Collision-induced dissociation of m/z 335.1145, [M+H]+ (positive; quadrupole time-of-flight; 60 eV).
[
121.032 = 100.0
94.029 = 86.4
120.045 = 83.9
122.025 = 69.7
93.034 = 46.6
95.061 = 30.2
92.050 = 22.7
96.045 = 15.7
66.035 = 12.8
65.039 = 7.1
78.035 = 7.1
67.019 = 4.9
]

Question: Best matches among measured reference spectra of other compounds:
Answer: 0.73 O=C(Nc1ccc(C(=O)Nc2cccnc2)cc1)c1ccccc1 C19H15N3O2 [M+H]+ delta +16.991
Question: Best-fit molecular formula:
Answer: C18H14N4O3
Question: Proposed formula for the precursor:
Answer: C18H15N4O3+
Question: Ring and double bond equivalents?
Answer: 14
Question: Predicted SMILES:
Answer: O=C(Nc1cccnc1)c1ccc(NC(=O)c2cc[nH]c(=O)c2)cc1
